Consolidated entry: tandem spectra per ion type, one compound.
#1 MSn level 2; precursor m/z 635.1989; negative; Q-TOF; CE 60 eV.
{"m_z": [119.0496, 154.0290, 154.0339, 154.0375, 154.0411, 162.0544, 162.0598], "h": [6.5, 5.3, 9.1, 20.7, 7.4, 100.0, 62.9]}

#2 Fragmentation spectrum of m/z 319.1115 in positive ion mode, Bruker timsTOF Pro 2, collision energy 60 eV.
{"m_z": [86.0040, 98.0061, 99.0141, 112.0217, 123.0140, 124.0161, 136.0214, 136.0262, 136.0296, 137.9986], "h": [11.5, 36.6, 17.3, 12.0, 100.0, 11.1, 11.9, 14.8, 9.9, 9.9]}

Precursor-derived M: 318.1031 from 635.1989 as [2M-H]-, 318.1042 from 319.1115 as [M+H]+.
FORMULA	C16H18N2O3S
FRAGMENTS	from the [M+H]+ precursor, 136.0214 C7H6NS+, 123.0140 C6H5NS+, 112.0217 C5H6NS+, 99.0141 C4H5NS+, 98.0061 C4H4NS+
SMILES	O=C(NCCc1cccc(O)c1)c1cnc(C2CCCO2)s1
